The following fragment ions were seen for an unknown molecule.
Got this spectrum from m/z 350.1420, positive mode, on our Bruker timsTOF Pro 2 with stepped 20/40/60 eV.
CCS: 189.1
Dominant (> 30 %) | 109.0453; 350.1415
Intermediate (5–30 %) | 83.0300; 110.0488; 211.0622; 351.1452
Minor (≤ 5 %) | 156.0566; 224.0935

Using [M+H]+, the arithmetic 350.1420 - 1.0073 gives 349.1347 Da for M.
Mass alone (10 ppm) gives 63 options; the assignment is C19H16FN5O, error +2.4 ppm, RDBE 14.
Here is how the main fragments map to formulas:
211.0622 C11H7N4O+, loss of C8H10FN
109.0453 C7H6F+, loss of C12H11N5O; fluorobenzyl
Structural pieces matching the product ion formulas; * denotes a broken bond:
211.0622 *C(=O)c1ccc(-n2ncc(C#N)c2N)cc1
109.0453 *Cc1ccccc1F
The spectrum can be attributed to 4-(5-amino-4-cyano-1H-pyrazol-1-yl)-N-[(2-fluorophenyl)methyl]-N-methylbenzamide, C19H16FN5O, CN(Cc1ccccc1F)C(=O)c1ccc(-n2ncc(C#N)c2N)cc1.
